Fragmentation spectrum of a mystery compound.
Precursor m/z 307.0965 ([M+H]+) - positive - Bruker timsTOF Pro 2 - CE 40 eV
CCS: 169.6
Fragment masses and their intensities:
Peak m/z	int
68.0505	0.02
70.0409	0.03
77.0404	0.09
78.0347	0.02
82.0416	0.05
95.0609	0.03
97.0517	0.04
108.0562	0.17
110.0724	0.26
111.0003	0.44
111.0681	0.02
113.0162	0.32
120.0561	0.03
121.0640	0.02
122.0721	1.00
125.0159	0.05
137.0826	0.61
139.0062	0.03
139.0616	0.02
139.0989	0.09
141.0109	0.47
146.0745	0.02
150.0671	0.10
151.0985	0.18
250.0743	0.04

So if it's [M+H]+, the molecule itself is 307.0965 - 1.0073 = 306.0892 Da.
Formula: C14H15ClN4O2, +2.8 ppm, RDBE 9 (one of 62 candidates at 10 ppm).
Identify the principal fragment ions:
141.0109 C7H6ClO+, loss of C7H10N4O
137.0826 C6H9N4+, loss of C8H7ClO2
122.0721 C6H8N3+, loss of C8H8ClNO2
113.0162 C6H6Cl+, loss of C8H10N4O2
111.0003 C6H4Cl+, loss of C8H12N4O2
Fragment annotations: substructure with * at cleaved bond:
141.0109 *COc1ccc(Cl)cc1
137.0826 *NCc1nncn1C1CC1
122.0721 *Cc1nncn1C1CC1
113.0162 *c1ccc(Cl)cc1
Everything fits 2-(4-chlorophenoxy)-N-[(4-cyclopropyl-4H-1,2,4-triazol-3-yl)methyl]acetamide, C14H15ClN4O2, SMILES O=C(COc1ccc(Cl)cc1)NCc1nncn1C1CC1.
